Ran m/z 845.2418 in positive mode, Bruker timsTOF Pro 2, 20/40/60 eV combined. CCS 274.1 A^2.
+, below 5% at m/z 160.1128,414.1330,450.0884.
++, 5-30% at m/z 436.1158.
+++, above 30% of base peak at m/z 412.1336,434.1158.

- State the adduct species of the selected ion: [2M+Na]+
- Identify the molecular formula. C21H21N3O4S
- Assign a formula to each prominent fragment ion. 160.1128 C11H14N+
- Can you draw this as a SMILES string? Cc1ccc(N2CCCC(NS(=O)(=O)c3ccccc3-c3ccno3)C2=O)cc1
